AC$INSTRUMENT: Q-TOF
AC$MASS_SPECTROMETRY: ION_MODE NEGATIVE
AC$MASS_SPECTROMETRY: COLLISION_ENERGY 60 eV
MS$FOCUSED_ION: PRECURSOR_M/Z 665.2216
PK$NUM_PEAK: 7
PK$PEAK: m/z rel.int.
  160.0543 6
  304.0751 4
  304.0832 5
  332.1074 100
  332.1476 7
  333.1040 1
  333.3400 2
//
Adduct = [2M-H]-
Neutral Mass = 333.1147
Formula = C16H19N3O3S
Smiles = O=C(NC1CCS(=O)(=O)C2(CCC2)C1)c1ccc2[nH]cnc2c1
